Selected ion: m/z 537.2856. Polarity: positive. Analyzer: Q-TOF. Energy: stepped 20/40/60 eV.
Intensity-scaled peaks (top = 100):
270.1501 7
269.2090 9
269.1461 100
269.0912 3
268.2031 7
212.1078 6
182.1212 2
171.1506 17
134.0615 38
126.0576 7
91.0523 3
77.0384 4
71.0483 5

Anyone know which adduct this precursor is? [2M+H]+
What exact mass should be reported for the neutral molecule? 268.1387
State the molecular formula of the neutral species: C14H18F2N2O
Which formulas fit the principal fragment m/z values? 269.1461 C14H19F2N2O+; 91.0523 C7H7+; 77.0384 C6H5+
What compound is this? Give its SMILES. CC(NCc1cccc(C(N)=O)c1)C1CC(F)(F)C1
